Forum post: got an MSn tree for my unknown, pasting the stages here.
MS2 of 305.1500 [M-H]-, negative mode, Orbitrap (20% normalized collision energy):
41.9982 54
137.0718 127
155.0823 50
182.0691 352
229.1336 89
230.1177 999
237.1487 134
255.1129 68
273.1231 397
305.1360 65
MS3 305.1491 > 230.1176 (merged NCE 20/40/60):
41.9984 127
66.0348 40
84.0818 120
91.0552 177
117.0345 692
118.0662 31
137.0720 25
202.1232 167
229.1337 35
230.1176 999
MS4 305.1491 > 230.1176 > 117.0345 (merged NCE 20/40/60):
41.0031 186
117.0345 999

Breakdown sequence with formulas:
C16H21N2O4- -(C2H5NO2)-> C14H16NO2- -(C6H11NO)-> C8H5O-
Which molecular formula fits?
C16H22N2O4
What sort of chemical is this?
Amino acids, peptides, and analogues
Elucidated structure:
COC1(CC(C)C)NC(=O)C(O)(Cc2ccccc2)NC1=O
Which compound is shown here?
Diatretol
